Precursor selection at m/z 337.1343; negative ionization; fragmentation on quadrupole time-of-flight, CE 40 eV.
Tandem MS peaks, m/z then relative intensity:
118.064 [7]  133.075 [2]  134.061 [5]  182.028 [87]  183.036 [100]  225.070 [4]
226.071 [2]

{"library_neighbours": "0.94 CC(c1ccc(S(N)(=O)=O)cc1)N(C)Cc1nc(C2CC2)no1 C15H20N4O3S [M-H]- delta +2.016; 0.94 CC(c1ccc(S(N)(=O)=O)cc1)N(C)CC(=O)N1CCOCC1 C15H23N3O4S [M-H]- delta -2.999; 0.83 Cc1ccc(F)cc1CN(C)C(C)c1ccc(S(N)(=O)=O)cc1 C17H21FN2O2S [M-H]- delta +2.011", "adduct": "[M-H]-", "candidate_formulas": "C15H22N4O3S (+0.9 ppm), C17H23ClF4 (-2.6 ppm), C12H20F2N4O5 (+4.1 ppm), C14H26O7S (+4.9 ppm), C9H22ClF3N6O2 (-8.6 ppm); 53 CHNOPSFCl formulas within 10 ppm", "formula": "C15H22N4O3S", "rdbe": "7", "smiles": "CCCc1noc(CN(C)C(C)c2ccc(S(N)(=O)=O)cc2)n1"}
